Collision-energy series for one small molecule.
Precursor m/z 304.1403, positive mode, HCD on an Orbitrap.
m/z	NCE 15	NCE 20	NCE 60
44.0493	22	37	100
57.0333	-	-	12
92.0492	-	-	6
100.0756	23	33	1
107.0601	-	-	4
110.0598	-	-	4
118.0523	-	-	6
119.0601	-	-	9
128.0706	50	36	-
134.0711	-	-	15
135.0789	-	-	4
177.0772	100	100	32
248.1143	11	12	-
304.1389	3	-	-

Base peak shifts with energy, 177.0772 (C8H9N4O+) first, then 44.0493 (C2H6N+) at the top of the ramp.
{"adduct": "[M+H]+", "fragments": "248.1143 C11H14N5O2+, 177.0772 C8H9N4O+, 134.0711 C7H8N3+, 128.0706 C6H10NO2+, 100.0756 C5H10NO+, 57.0333 C3H5O+, 44.0493 C2H6N+", "formula": "C14H17N5O3", "smiles": "CCC(=O)NC(C)C(=O)Nc1cccc(-c2n[nH]c(=O)[nH]2)c1"}
